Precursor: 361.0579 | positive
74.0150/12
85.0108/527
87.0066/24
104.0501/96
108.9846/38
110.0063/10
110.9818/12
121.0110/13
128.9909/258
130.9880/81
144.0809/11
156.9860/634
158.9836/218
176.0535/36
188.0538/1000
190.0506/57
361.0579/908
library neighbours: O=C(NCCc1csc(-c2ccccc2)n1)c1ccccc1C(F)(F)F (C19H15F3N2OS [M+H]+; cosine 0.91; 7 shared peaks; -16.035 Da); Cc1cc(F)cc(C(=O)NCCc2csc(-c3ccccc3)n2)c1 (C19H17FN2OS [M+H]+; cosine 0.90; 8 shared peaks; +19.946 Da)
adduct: [M+H]+
candidate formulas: C18H14ClFN2OS (+1.9 ppm), C10H13ClN8O3S (-3.8 ppm), C19H12F3O2P (-5.8 ppm), C17H12O9 (+6.9 ppm), C8H9F5N8OS (-9.4 ppm); 156 CHNOPSFCl formulas within 10 ppm
formula: C18H14ClFN2OS
fragments: 128.9909 C6H3ClF+
smiles: O=C(NCCc1csc(-c2ccccc2)n1)c1cccc(Cl)c1F
instrument: Bruker timsTOF Pro 2
collision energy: stepped 20/40/60 eV
ccs: 180.7
